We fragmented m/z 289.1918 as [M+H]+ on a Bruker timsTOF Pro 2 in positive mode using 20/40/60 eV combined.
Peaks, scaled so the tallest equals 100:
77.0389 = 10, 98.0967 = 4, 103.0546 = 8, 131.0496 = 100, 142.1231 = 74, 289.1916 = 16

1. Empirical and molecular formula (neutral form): C17H24N2O2
2. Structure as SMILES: c1c(CNCC2CCN(CCO)CC2)oc2ccccc12
